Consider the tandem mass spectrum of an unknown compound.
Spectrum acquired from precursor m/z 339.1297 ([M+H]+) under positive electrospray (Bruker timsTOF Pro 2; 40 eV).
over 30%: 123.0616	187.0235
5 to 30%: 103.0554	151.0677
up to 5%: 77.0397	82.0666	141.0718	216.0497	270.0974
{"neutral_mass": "338.1213", "precursor_ion": "C15H20FN4O2S+", "fragments": "216.0497 C9H11FNO2S+, 187.0235 C8H8FO2S+, 123.0616 C8H8F+", "formula": "C15H19FN4O2S", "rdbe": "8", "groups": "sulfonamide, benzene ring, piperidine, aryl fluoride", "smiles": "Cc1cc(S(=O)(=O)N2CCCC(n3ccnn3)C2)cc(C)c1F"}
